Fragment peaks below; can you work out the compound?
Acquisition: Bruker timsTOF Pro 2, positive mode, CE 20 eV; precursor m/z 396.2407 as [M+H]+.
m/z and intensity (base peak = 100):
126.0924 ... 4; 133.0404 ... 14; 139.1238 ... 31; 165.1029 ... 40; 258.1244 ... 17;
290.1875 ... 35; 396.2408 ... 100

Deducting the [M+H]+ adduct from the precursor gives 396.2407 - 1.0073 = 395.2334 Da.
Filtering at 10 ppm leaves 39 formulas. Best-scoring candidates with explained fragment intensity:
C19H30FN5O3 +0.4 ppm, 100%
C13H31FN9O2P +3.0 ppm, 100%
C22H29N5O2 +3.3 ppm, 100%
Fragment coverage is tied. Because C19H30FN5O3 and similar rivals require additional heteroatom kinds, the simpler C22H29N5O2 is chosen (+3.3 ppm; RDBE 11).
Explained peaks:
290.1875 C16H24N3O2+, loss of C6H6N2
258.1244 C14H16N3O2+, loss of C8H14N2
165.1029 C9H13N2O+, loss of C13H17N3O
139.1238 C8H15N2+, loss of C14H15N3O2
133.0404 C7H5N2O+, loss of C15H25N3O
Fragment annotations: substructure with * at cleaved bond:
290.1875 *C(=O)N1CCCC(Cc2nc(C3CCCCCC3)no2)C1
165.1029 *c1nc(C2CCCCCC2)no1
133.0404 *C(=O)c1cc(C#N)cn1C
Result: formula C22H29N5O2, SMILES Cn1cc(C#N)cc1C(=O)N1CCCC(Cc2nc(C3CCCCCC3)no2)C1
